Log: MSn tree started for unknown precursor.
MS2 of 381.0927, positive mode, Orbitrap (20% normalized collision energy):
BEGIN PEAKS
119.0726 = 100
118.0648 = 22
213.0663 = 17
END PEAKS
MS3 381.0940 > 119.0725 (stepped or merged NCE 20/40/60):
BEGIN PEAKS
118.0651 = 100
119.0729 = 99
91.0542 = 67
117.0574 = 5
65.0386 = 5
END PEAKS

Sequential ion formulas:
C17H21N2O4S2+ -(C9H12NO4S2)-> C8H9N+
adduct	[M+H]+
formula	C17H20N2O4S2
smiles	Cc1ccc(S(=O)(=O)N2CCc3ccccc32)c(C)c1NS(C)(=O)=O
